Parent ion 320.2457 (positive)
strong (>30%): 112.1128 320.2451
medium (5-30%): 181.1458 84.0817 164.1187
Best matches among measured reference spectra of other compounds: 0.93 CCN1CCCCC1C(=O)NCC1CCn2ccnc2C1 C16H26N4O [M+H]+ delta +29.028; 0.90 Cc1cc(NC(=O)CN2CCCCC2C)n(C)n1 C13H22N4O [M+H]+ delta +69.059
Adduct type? [M+H]+
neutral_monoisotopic_mass: 319.2372
Neutral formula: C17H29N5O
What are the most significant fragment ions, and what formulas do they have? 181.1458 C9H17N4+; 112.1128 C7H14N+; 84.0817 C5H10N+
What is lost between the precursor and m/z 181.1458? C8H13NO
Structure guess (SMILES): CCN1CCCCC1C(=O)NCCc1nnc2n1CCCCC2
Which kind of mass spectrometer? Bruker timsTOF Pro 2
CE: 20/40/60 eV combined
